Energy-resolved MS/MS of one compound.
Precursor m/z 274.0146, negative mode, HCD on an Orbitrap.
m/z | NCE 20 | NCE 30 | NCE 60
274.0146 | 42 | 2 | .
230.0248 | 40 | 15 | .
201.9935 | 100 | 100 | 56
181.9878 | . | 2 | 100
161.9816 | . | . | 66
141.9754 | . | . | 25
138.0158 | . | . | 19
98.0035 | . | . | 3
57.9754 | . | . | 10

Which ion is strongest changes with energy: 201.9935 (C8H3F3NS-) at the low end, 181.9878 (C8H2F2NS-) at the high end.
PRECURSOR_TYPE:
[M-H]-
Which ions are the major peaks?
230.0248 C10H7F3NS-; 201.9935 C8H3F3NS-; 181.9878 C8H2F2NS-; 161.9816 C8HFNS-
Formula:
C11H8F3NO2S
Structure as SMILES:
O=C(O)CCc1nc2cc(C(F)(F)F)ccc2s1
